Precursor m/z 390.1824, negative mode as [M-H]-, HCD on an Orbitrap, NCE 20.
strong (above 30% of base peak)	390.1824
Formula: C23H25N3O3
